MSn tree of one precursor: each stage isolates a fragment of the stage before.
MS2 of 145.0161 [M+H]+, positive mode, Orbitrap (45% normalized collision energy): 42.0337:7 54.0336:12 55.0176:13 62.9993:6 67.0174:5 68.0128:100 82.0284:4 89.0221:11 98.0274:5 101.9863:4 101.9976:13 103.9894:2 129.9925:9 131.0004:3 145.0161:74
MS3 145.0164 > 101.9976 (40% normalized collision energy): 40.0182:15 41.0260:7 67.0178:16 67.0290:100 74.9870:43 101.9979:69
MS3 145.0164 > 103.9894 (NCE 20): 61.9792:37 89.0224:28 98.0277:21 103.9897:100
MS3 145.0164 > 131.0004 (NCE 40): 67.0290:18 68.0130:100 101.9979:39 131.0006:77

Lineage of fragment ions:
C5H6ClN2O+ -(C2H3O)-> C3H3ClN2+
C5H6ClN2O+ -(C2H3N)-> C3H3ClNO+
C5H6ClN2O+ -(CH2)-> C4H4ClN2O+
Identify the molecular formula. C5H5ClN2O
Can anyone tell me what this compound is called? 3-CHLORO-5-METHOXYPYRIDAZINE
Output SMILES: COc1cnnc(Cl)c1
